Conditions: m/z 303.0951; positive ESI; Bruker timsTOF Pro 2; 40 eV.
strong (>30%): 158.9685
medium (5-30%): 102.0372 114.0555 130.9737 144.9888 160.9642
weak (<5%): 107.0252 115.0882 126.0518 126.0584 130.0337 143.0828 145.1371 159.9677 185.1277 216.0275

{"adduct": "[M+H]+", "neutral_mass": "302.0871", "fragments": "158.9685 C4H3N2OS2+; 130.9737 C3H3N2S2+; 114.0555 C5H8NO2+", "formula": "C11H18N4O2S2", "smiles": "CCN(CC(=O)NC(C)C)C(=O)CSc1nncs1"}
